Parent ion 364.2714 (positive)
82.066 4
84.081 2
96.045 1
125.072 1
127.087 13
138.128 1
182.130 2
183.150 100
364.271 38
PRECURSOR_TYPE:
[M+H]+
Determine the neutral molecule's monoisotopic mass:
363.2634
Proposed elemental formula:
C19H33N5O2
Major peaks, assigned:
183.150 C10H19N2O+; 127.087 C6H11N2O+; 82.066 C5H8N+
Functional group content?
tertiary amine, urea, piperazine, pyrrolidine
2D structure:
CC(C)CN1CCC(CNC(=O)N2CCN(Cc3cc(C)no3)CC2)C1
Which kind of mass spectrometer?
Bruker timsTOF Pro 2
Which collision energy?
20/40/60 eV combined
Collision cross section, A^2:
183.1
